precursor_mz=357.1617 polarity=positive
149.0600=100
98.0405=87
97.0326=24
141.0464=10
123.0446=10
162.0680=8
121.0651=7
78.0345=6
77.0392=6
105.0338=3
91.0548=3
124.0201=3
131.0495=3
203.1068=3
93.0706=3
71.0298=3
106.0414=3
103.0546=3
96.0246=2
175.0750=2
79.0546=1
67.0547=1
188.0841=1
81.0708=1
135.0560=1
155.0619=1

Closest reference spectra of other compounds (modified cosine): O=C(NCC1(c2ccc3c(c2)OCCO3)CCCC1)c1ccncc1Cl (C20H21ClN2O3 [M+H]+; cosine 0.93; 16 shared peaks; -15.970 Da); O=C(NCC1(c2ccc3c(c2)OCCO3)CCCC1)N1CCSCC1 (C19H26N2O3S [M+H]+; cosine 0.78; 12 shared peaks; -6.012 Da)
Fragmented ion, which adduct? [M+H]+
Formulas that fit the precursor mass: C21H25O3P (+0.8 ppm), C20H21FN2O3 (+2.3 ppm), C13H29N2O5PS (+2.7 ppm), C12H20N8O5 (-3.5 ppm); 70 CHNOPSFCl formulas within 10 ppm
MolecularFormula: C20H21FN2O3
Label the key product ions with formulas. 162.0680 C10H10O2+; 149.0600 C9H9O2+; 141.0464 C6H6FN2O+; 123.0446 C7H7O2+; 121.0651 C8H9O+; 105.0338 C7H5O+; 98.0405 C5H5FN+; 97.0326 C5H4FN+
What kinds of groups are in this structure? amide, benzene ring, pyridine, aryl fluoride
Canonical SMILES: C1COc2ccc(C3(CNC(=O)c4ccncc4F)CCCC3)cc2O1
Instrument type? Bruker timsTOF Pro 2
Energy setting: 60 eV
Collision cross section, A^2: 191.4
